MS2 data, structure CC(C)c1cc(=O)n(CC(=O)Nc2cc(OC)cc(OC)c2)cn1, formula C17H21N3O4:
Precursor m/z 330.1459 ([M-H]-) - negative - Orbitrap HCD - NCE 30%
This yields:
Large: 82.017 / 151.088 [C8H11N2O-] | Medium: 137.072 [C7H9N2O-] / 330.147 [C17H20N3O4-] | Small: 83.025 / 169.098
